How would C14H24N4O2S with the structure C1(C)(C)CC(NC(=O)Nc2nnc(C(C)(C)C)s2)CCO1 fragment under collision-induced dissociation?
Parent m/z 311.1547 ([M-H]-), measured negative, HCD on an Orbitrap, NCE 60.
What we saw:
**s [above 30% of base peak]** 41.0141 [CHN2-]; 57.9752; 72.9861; 156.0596 [C6H10N3S-]
**m [5-30%]** 183.0119
**w [below 5%]** 45.9752
